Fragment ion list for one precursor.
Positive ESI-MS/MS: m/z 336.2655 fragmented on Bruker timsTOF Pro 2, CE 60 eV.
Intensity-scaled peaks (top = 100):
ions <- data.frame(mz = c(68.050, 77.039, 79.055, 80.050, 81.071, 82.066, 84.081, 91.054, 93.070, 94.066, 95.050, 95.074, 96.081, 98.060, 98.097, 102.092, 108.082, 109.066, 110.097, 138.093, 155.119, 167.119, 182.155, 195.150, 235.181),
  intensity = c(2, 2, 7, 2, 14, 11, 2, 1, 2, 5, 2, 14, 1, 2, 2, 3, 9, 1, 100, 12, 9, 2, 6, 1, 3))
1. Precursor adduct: [M+H]+
2. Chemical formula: C19H33N3O2
3. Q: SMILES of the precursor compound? CC(C)(C)C(=O)NC1CCCC1CNC(=O)C1CN2CCC1CC2
